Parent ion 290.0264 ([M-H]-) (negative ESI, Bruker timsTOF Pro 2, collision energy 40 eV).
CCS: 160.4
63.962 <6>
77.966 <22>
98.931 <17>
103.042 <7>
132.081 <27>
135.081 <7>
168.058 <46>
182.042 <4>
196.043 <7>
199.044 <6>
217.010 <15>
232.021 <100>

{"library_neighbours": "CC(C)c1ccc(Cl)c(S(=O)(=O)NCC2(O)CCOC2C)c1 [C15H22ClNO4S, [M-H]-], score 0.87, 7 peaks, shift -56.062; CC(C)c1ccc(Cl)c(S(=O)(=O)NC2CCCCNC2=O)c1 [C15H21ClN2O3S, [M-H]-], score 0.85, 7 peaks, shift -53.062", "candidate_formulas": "C11H14ClNO4S (+1.6 ppm), C9H5N7O5 (-5.3 ppm), C17H9NO2S (-5.9 ppm), C12H12F3NS2 (-9.1 ppm), C10H11FNO6P (+9.9 ppm); 55 CHNOPSFCl formulas within 10 ppm", "formula": "C11H14ClNO4S", "fragments": "232.021 C9H11ClNO2S-, 217.010 C9H10ClO2S-, 196.043 C9H10NO2S-, 77.966 NO2S-, 63.962 O2S-", "smiles": "CCCc1ccc(Cl)c(S(=O)(=O)NCC(=O)O)c1"}
